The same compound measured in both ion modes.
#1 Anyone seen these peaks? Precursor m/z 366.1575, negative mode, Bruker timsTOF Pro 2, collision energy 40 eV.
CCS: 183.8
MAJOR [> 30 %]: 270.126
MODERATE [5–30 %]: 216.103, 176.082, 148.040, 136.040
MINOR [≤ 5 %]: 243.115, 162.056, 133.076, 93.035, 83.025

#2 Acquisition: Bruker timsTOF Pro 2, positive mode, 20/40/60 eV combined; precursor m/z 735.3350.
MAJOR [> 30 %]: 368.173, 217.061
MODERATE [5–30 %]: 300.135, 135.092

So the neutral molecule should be 367.1648 from 366.1575 as [M-H]-; 367.1639 from 735.3350 as [2M+H]+.
1. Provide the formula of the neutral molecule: C19H21N5O3
2. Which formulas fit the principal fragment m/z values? from the [2M+H]+ precursor, 368.173 C19H22N5O3+, 300.135 C16H18N3O3+, 217.061 C11H9N2O3+, 135.092 C8H11N2+
3. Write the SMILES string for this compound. Cc1nc(COc2cccc(C(=O)N3CCCCC3c3cn[nH]c3)c2)no1
